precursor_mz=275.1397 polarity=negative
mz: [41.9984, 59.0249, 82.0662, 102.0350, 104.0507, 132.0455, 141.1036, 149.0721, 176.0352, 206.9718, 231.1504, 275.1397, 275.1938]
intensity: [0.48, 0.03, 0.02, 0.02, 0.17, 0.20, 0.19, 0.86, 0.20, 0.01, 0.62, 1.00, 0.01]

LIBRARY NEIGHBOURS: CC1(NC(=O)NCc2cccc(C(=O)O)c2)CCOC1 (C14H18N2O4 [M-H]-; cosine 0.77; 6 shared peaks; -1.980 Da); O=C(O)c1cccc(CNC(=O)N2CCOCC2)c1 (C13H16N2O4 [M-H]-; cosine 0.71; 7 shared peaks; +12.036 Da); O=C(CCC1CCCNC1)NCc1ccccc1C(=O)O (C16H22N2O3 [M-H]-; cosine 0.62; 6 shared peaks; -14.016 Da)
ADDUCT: [M-H]-
FORMULA: C15H20N2O3
FRAGMENTS: 231.1504 C14H19N2O-, 149.0721 C8H9N2O-, 41.9984 CNO-
GROUPS: carboxylic acid, urea, benzene ring, pyrrolidine
SMILES: CC1(C)CCCN1C(=O)NCc1cccc(C(=O)O)c1
INSTRUMENT: Orbitrap ID-X, MSn scans merged into one pseudo-MS2
COLLISION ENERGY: merged NCE 20/30/40/60
